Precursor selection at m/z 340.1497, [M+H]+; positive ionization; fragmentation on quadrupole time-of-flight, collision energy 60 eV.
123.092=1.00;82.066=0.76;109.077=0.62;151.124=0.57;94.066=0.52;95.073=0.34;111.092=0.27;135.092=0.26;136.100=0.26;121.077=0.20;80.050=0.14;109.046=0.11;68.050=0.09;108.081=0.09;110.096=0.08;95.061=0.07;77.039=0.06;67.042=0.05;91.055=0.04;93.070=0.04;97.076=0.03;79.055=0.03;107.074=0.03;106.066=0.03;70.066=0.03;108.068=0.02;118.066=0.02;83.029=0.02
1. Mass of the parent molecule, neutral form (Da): 339.1417
2. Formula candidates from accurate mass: C16H22FN3O2S (+2.2 ppm), C11H25N5O3S2 (+7.5 ppm), C13H26FN3O2S2 (-7.7 ppm); 49 CHNOPSFCl formulas within 10 ppm
3. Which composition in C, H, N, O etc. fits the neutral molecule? C16H22FN3O2S
4. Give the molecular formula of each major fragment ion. 136.100 C8H12N2+; 135.092 C8H11N2+; 121.077 C7H9N2+; 111.092 C6H11N2+; 109.046 C7H6F+; 108.081 C7H10N+; 95.061 C5H7N2+; 94.066 C6H8N+
5. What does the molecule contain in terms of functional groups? sulfonamide; benzene ring; pyrazole; aryl fluoride
6. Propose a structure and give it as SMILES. Cc1ccc(F)cc1S(=O)(=O)NC(C)Cc1c(C)nn(C)c1C
